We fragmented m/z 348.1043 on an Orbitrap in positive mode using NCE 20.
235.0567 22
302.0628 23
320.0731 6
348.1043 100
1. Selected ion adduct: [M+H]+
2. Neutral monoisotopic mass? 347.0969
3. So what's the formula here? C18H15F2NO4
4. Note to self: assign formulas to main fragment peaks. 320.0731 C16H12F2NO4+; 302.0628 C16H10F2NO3+; 235.0567 C13H9F2O2+
5. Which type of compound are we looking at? Neoflavonoids
6. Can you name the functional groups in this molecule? ester, phenol, benzene ring, aryl fluoride
7. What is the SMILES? CCOC(=O)C1=C(N)Oc2cc(O)ccc2C1c1ccc(F)cc1F
